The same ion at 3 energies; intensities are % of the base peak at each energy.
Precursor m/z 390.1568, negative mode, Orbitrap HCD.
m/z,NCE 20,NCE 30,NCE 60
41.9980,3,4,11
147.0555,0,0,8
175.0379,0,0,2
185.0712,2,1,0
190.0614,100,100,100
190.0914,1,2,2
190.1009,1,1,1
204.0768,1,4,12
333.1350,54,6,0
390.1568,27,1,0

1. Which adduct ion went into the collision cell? [M-H]-
2. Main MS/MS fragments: 204.0768 C10H10N3O2-, 190.0614 C9H8N3O2-, 41.9980 CNO-
3. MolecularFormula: C21H21N5O3
4. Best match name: N-[2-(1H-INDOL-3-YL)ETHYL]-1,3,7-TRIMETHYL-2,4-DIOXO-1H,2H,3H,4H-PYRIDO[2,3-D]PYRIMIDINE-5-CARBOXAMIDE
5. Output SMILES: Cc1cc(C(=O)NCCc2c[nH]c3ccccc23)c2c(=O)n(C)c(=O)n(C)c2n1
